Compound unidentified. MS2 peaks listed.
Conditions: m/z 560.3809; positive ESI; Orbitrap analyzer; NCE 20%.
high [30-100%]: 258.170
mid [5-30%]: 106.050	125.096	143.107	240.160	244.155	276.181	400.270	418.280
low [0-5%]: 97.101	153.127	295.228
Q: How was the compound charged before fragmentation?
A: [M+H]+
Q: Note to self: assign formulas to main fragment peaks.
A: 276.181 C13H26NO5+; 258.170 C13H24NO4+; 240.160 C13H22NO3+
Q: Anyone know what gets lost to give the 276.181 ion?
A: C16H28O4
Q: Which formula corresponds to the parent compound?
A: C29H53NO9
Q: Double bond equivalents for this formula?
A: 4
Q: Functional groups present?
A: carboxylic acid, ester, amide, alcohol
Q: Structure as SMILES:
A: CC(C)CCCCC(CC(=O)NC(CO)C(=O)O)OC(=O)CC(CCC(C)C)OC(=O)CC(O)CCC(C)C
